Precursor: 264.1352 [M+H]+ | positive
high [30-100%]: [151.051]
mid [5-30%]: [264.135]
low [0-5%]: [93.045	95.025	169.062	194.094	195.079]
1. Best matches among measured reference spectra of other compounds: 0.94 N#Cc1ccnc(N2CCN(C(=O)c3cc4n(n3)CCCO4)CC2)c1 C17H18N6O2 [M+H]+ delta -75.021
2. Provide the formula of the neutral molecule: C13H17N3O3
3. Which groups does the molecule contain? amide; morpholine; pyrazole
4. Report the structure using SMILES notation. C1CCOc2cc(C(=O)N3CCOCC34CC4)nn21
5. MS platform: Bruker timsTOF Pro 2
6. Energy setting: 20/40/60 eV combined
7. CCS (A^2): 157.2
